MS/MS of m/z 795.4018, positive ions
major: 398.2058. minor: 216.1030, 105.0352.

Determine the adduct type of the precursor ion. [2M+H]+. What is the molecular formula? C20H26F3N3O2. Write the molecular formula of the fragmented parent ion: C40H53F6N6O4+. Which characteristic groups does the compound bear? amide; tertiary amine; benzene ring; piperidine; piperazine; trifluoromethyl. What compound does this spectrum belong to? 1-(1-benzoylpiperidine-4-carbonyl)-4-(1,1,1-trifluoropropan-2-yl)piperazine. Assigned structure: CC(N1CCN(C(=O)C2CCN(C(=O)c3ccccc3)CC2)CC1)C(F)(F)F. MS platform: Bruker timsTOF Pro 2. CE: 40 eV. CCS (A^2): 284.8.
